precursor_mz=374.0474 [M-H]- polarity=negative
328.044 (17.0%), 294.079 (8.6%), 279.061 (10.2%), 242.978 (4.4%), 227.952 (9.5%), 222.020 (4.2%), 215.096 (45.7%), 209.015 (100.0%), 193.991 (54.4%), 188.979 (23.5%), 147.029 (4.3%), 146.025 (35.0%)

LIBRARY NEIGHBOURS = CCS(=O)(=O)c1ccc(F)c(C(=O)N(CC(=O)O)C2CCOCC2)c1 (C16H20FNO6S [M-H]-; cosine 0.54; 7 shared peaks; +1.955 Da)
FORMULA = C15H18ClNO6S
FRAGMENTS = 215.096 C13H13NO2-, 193.991 C8H4NO3S-, 188.979 C7H6ClO2S-
RDBE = 7
GROUPS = carboxylic acid, amide, sulfone, benzene ring, aryl chloride
SMILES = CS(=O)(=O)c1ccc(Cl)c(C(=O)N(CC(=O)O)C2CCOCC2)c1
NAME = 2-[1-(2-chloro-5-methanesulfonylphenyl)-N-(oxan-4-yl)formamido]acetic acid
INSTRUMENT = Bruker timsTOF Pro 2
COLLISION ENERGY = 40 eV
CCS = 179.6
